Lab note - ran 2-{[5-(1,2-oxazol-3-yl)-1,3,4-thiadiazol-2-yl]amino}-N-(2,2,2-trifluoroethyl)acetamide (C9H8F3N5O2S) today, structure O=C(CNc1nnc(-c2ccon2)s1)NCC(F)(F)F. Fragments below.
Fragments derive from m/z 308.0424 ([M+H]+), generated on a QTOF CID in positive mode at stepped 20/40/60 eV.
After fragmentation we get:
94.0167 ... 2; 95.0249 ... 3; 96.9862 ... 4; 110.0357 ... 2; 151.9922 ... 22;
181.0187 ... 100; 209.0134 ... 24; 308.0429 ... 26
